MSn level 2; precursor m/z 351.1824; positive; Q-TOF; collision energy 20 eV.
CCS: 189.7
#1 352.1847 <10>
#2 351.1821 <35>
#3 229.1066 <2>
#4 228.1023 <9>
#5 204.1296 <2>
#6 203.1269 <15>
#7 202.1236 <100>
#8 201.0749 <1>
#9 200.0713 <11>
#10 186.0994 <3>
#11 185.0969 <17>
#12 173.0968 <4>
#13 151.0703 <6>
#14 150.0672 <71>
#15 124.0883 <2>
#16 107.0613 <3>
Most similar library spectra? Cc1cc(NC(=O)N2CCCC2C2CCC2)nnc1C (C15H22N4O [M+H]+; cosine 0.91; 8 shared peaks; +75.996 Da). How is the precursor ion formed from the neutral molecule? [M+H]+. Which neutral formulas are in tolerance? C11H24FN8O2P (+2.1 ppm), C18H27N2O3P (-2.3 ppm), C20H22N4O2 (+2.4 ppm), C11H25F3N4O5 (-7.4 ppm), C9H24F2N6O6 (+7.4 ppm); 45 CHNOPSFCl formulas within 10 ppm. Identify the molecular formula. C20H22N4O2. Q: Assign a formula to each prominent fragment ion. 228.1023 C14H14NO2+, 202.1236 C13H16NO+, 200.0713 C12H10NO2+, 185.0969 C13H13O+, 173.0968 C12H13O+, 150.0672 C7H8N3O+, 107.0613 C6H7N2+. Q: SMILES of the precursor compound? O=C(NCCc1cnccn1)N1CCC2(C=Cc3ccccc3O2)CC1.
